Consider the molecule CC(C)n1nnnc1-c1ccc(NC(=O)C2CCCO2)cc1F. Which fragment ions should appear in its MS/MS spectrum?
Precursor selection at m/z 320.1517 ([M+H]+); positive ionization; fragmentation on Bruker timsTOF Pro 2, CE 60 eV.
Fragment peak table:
(137.0519 100)
(117.0454 31)
(71.0496 19) "C4H7O+"
(90.0347 12)
(180.0688 11) "C7H7FN5+"
(111.0486 9) "C6H6FN+"
(162.0467 7)
(135.0367 6)
(136.0438 6)
(125.0514 5)
(110.0409 5) "C6H5FN+"
(152.0622 5)
(163.0301 4)
(132.0566 4)
(150.0471 3)
(108.0254 3) "C6H3FN+"
CCS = 179.3
